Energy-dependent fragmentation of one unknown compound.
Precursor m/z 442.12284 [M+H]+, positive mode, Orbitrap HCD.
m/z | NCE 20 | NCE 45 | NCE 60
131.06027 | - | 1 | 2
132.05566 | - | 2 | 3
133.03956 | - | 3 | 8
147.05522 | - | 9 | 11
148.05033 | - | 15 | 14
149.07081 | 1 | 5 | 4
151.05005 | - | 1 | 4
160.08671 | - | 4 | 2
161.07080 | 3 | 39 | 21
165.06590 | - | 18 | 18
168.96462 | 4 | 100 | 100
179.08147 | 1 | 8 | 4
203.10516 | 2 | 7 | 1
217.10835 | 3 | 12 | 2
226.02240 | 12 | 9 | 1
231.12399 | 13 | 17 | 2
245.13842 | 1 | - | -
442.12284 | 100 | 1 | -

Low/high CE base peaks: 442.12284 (C21H25BrN5O+) / 168.96462 (C7H6Br+).
- What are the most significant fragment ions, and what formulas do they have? 231.12399 C12H15N4O+, 226.02240 C10H13BrN+, 217.10835 C11H13N4O+, 168.96462 C7H6Br+, 148.05033 C7H6N3O+
- Which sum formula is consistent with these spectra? C21H24BrN5O
- Compound: 1-[(4-BROMOPHENYL)METHYL]-4-[3-(3-ETHYL-1,2,4-OXADIAZOL-5-YL)PYRIDIN-2-YL]-1,4-DIAZEPANE
- Can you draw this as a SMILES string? CCc1noc(-c2cccnc2N2CCCN(Cc3ccc(Br)cc3)CC2)n1
